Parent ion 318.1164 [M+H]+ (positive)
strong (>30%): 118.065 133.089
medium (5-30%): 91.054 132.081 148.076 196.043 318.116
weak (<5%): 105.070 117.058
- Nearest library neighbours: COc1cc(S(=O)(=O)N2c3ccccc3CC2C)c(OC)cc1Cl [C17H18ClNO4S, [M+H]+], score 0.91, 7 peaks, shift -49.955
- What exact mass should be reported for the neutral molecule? 317.1086
- Candidate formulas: C9H21ClFN5O2S (+0.9 ppm), C11H25Cl2N3OS (-1.3 ppm), C17H19NO3S (+1.8 ppm), C8H20ClN5O6 (-3.4 ppm), C13H18F2N3O2P (-4.2 ppm); 49 CHNOPSFCl formulas within 10 ppm
- Neutral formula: C17H19NO3S
- Annotated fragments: 196.043 C9H10NO2S+; 133.089 C9H11N+; 132.081 C9H10N+; 118.065 C8H8N+; 117.058 C8H7N+; 105.070 C8H9+; 91.054 C7H7+
- Are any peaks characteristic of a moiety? 91.054 = benzyl/tropylium
- Degrees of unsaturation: 9
- Substructures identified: methoxy, aniline nitrogen, sulfonamide, benzene ring
- What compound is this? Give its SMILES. c12ccccc1N(S(=O)(=O)c1cc(C)ccc1OC)C(C)C2
- Putative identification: 1-(2-methoxy-5-methylbenzenesulfonyl)-2-methyl-2,3-dihydro-1H-indole
- Instrument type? Bruker timsTOF Pro 2
- Collision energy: 20/40/60 eV combined
- Collision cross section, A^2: 170.3
